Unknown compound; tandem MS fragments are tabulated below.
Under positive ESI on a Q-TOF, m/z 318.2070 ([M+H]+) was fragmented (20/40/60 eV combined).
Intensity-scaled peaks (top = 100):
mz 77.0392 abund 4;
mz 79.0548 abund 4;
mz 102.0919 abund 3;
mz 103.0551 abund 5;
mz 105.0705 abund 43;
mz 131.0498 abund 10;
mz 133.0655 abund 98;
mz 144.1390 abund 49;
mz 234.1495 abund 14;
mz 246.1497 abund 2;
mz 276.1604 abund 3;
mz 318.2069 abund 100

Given [M+H]+, one obtains M = 318.2070 - 1.0073 = 317.1997 Da.
My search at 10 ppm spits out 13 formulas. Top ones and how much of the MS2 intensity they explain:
C12H27N7OS -0.2 ppm, 52%
C19H27NO3 +2.0 ppm, 100%
C13H28N5O2P +5.2 ppm, 52%
C12H24FN7O2 +6.8 ppm, 52%
C17H26F3NO +9.7 ppm, 45%
Going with C19H27NO3 here - most fragments fit it, +2.0 ppm off, RDBE 7.
Formulas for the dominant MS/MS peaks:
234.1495 C14H20NO2+, loss of C5H8O
144.1390 C8H18NO+, loss of C11H10O2
133.0655 C9H9O+, loss of C10H19NO2
131.0498 C9H7O+, loss of C10H21NO2
105.0705 C8H9+, loss of C11H19NO3
The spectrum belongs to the C19H27NO3 compound CC(C)N(C(=O)CC1CCOc2ccccc21)C1CCOCC1.
